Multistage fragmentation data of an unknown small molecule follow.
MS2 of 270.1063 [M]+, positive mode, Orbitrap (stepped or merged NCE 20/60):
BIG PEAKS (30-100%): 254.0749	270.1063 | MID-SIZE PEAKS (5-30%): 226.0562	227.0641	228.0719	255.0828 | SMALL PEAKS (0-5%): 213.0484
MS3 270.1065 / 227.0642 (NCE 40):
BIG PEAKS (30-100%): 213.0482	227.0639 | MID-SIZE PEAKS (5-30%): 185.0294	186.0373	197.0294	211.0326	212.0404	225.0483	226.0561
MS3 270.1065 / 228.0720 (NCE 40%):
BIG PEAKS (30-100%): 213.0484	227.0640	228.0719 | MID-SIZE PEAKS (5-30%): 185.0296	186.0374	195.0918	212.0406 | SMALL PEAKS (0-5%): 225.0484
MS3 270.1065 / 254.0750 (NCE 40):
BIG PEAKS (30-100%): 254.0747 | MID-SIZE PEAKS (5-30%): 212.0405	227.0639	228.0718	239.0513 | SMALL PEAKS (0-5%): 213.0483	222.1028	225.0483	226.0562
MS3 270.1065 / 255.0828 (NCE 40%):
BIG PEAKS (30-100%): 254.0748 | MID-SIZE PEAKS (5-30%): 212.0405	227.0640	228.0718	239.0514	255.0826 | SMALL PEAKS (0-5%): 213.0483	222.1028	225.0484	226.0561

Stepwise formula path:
C15H16N3S+, minus C2H5N gives C13H11N2S+
C15H16N3S+, minus C2H4N gives C13H12N2S+
C15H16N3S+, minus CH4 gives C14H12N3S+
C15H16N3S+, minus CH3 gives C14H13N3S+
1. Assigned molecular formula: C15H16N3S+
2. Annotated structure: CNc1ccc2nc3ccc(=[N+](C)C)cc-3sc2c1
